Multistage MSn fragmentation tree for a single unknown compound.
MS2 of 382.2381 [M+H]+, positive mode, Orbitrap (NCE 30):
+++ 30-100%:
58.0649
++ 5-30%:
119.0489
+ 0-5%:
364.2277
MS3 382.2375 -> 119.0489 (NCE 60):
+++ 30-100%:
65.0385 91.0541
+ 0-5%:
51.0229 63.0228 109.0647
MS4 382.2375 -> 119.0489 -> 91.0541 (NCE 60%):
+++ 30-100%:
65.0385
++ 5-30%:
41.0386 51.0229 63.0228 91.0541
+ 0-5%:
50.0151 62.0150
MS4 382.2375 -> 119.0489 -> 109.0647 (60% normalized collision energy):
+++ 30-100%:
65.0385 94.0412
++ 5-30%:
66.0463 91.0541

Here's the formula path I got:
C24H32NO3+ -(C16H25NO2)-> C8H7O+ -(CO)-> C7H7+
1. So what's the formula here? C24H31NO3
2. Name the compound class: Phenylpropanoids and polyketides > Depsides and depsidones
3. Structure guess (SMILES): O=C(Oc1ccc(C(CN(C)C)C2(O)CCCCC2)cc1)c1ccc(C)cc1
4. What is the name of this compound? Ansofaxine
